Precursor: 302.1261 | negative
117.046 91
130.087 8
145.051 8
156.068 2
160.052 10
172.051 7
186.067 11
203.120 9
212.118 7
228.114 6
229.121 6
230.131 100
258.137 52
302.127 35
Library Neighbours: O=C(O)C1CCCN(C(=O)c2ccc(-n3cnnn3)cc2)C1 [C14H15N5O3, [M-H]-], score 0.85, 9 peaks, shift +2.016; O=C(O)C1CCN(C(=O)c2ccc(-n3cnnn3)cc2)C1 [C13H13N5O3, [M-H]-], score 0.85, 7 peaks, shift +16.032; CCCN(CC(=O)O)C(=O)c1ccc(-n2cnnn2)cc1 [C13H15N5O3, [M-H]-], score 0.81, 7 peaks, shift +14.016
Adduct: [M-H]-
Formula: C14H17N5O3
Fragments: 258.137 C13H16N5O-, 145.051 C7H5N4-, 130.087 C6H12NO2-
Smiles: O=C(O)C(CC(C)C)NC(=O)c1ccc(-n2cnnn2)cc1
Instrument: Bruker timsTOF Pro 2
Collision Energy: 20 eV
Ccs: 178.6
